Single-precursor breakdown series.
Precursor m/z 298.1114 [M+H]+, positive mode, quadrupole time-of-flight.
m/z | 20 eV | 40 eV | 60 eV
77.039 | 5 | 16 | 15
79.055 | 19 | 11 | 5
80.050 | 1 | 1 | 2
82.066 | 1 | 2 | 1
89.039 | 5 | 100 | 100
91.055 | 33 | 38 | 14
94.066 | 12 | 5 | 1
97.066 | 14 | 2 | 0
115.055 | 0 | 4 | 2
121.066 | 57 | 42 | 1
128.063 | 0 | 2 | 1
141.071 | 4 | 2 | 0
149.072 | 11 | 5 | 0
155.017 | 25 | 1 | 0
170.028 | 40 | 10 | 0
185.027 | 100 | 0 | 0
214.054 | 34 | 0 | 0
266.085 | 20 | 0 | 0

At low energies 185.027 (C8H9O3S+) dominates the spectrum; 89.039 (C7H5+) does so at high energies.
1. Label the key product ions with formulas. 266.085 C13H16NO3S+; 214.054 C9H12NO3S+; 185.027 C8H9O3S+; 170.028 C7H8NO2S+; 155.017 C7H7O2S+; 121.066 C8H9O+; 97.066 C6H9O+; 94.066 C6H8N+
2. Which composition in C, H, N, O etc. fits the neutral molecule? C14H19NO4S
3. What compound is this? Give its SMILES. C1C2C(CO)C2CN1S(=O)(=O)c1cccc(COC)c1
4. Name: [(1R,5S,6R)-3-[3-(methoxymethyl)benzenesulfonyl]-3-azabicyclo[3.1.0]hexan-6-yl]methanol
